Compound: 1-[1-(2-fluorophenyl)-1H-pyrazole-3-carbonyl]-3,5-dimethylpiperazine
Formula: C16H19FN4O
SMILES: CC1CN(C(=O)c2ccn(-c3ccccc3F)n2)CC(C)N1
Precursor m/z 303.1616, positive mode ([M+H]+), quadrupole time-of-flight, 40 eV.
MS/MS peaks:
134.041:83 141.046:29 160.044:28 161.052:23 188.063:230 189.047:999
Ion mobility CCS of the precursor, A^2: 172.3
